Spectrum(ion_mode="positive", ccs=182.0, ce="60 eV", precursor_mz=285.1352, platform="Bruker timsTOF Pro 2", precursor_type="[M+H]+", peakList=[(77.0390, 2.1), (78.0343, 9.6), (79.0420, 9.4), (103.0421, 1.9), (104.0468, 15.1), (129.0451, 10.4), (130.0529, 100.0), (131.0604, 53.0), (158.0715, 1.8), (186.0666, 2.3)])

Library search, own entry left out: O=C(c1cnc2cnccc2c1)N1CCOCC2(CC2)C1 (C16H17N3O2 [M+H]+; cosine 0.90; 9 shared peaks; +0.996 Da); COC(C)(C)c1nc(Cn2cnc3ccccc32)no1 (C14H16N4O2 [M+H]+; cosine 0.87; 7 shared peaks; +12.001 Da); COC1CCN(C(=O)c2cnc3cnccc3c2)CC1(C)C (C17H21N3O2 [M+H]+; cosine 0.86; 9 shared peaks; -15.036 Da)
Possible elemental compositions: C15H16N4O2 (+2.1 ppm), C14H21ClN2O2 (-4.3 ppm), C7H21ClN8S (-6.7 ppm), C10H22FN2O4P (-7.7 ppm), C8H21FN6S2 (+9.2 ppm); 25 CHNOPSFCl formulas within 10 ppm
Elemental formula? C15H16N4O2
Annotate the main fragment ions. 131.0604 C8H7N2+; 130.0529 C8H6N2+; 129.0451 C8H5N2+
Proposed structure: c1cc2nc(C(=O)NCC(=O)NCC3CC3)ccc2cn1
Name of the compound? N-(cyclopropylmethyl)-2-[(1,6-naphthyridin-2-yl)formamido]acetamide
